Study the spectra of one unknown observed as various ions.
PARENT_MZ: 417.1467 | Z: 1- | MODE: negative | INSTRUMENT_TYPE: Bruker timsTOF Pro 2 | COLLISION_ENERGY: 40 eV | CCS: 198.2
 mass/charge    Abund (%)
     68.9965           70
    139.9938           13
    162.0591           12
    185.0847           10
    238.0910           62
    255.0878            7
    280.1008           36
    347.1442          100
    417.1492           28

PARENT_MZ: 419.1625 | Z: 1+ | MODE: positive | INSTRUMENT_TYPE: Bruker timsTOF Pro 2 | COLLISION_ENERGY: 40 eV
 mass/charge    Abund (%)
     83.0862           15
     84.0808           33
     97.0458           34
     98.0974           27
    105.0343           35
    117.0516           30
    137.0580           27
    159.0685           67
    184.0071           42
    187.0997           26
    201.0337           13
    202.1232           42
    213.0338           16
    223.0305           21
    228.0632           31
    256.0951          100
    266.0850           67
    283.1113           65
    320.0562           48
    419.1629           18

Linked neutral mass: 418.1540 from 417.1467 as [M-H]-; 418.1552 from 419.1625 as [M+H]+
{"formula": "C19H25F3N2O3S", "fragments": "from the [M-H]- precursor, 347.1442 C18H23N2O3S-; 238.0910 C12H16NO2S-; 162.0591 C6H12NO2S-; 139.9938 C6H4O2S-; 68.9965 CF3-", "smiles": "CC1CCCCN1S(=O)(=O)c1ccc(C(=O)NC(C)(C2CC2)C(F)(F)F)cc1"}
